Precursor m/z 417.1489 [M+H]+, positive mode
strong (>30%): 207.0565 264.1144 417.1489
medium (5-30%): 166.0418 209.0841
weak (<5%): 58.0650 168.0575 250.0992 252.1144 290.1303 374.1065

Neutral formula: C21H22ClFN4O2. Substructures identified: amide, aniline nitrogen, urea, benzene ring, aryl fluoride, aryl chloride. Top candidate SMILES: O=C(c1cc(N2CCNC2=O)ccc1F)N1CCCN(c2ccccc2Cl)CC1. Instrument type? Orbitrap ID-X. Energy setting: 20% (normalized).
